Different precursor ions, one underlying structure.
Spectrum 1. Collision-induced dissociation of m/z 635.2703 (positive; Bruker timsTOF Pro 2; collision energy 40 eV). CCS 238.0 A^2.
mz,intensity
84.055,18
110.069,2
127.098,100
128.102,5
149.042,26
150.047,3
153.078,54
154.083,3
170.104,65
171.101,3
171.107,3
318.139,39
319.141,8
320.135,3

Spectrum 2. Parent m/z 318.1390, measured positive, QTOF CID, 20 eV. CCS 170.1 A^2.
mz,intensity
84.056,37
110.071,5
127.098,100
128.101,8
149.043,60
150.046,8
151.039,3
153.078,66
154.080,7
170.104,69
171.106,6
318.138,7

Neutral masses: 317.1315 from 635.2703 as [2M+H]+; 317.1317 from 318.1390 as [M+H]+.
{"formula": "C15H19N5OS", "fragments": "from the [2M+H]+ precursor, 318.139 C15H20N5OS+, 170.104 C6H12N5O+, 153.078 C6H9N4O+, 149.042 C9H9S+, 127.098 C5H11N4+", "smiles": "CC(NC(=O)NC1CCSc2ccccc21)c1nncn1C", "name": "1-(3,4-dihydro-2H-1-benzothiopyran-4-yl)-3-[1-(4-methyl-4H-1,2,4-triazol-3-yl)ethyl]urea"}
